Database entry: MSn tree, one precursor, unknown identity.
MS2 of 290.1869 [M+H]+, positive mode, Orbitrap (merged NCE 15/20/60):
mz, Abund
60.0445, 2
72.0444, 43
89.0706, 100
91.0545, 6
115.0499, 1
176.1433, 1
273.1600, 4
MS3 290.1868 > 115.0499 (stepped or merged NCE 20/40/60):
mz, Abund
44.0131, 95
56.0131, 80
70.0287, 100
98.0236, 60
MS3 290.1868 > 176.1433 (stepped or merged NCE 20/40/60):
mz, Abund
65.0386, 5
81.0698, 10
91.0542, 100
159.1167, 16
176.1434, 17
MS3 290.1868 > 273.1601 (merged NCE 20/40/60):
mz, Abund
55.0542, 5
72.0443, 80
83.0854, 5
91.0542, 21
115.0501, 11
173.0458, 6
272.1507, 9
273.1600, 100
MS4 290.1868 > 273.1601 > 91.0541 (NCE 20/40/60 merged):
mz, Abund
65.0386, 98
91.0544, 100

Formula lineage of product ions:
C16H24N3O2+ -(C12H17N)-> C4H7N2O2+
C16H24N3O2+ -(C4H6N2O2)-> C12H18N+
C16H24N3O2+ -(H3N)-> C16H21N2O2+ -(C9H14N2O2)-> C7H7+
Formula	C16H23N3O2
Smiles	NC(=O)CCNC(=O)NC1CCC(c2ccccc2)CC1
